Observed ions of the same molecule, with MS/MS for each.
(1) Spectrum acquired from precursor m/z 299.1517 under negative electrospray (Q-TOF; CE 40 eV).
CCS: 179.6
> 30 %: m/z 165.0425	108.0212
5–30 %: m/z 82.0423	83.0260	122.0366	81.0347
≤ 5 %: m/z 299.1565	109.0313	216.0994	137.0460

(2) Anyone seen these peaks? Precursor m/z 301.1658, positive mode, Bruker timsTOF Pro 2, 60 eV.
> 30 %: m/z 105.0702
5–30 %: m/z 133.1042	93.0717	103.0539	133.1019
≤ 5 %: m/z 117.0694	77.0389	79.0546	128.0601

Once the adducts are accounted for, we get 300.1590 from 299.1517 as [M-H]-, 300.1585 from 301.1658 as [M+H]+.
Give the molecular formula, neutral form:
C16H20N4O2
Give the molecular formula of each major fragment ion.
from the [M+H]+ precursor, 133.1019 C10H13+, 117.0694 C9H9+, 93.0717 C7H9+, 79.0546 C6H7+, 77.0389 C6H5+
Resolved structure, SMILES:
Cc1ccc(C(C)(C)C(=O)NCC(=O)Nc2cn[nH]c2)cc1
